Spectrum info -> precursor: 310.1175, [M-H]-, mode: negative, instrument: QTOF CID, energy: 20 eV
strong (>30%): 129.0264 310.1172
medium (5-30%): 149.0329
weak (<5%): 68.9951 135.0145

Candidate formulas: C11H22ClN3O5 (-0.1 ppm), C15H16F3N3O (+0.7 ppm), C15H22ClN3S (+8.0 ppm), C10H23ClN5O2P (-9.7 ppm); 36 CHNOPSFCl formulas within 10 ppm. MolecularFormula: C15H16F3N3O. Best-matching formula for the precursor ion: C15H15F3N3O-. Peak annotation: 149.0329 C5H4F3N2-; 129.0264 C5H3F2N2-; 68.9951 CF3-. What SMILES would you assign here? Cc1ccccc1CCNC(=O)Cn1ccc(C(F)(F)F)n1.
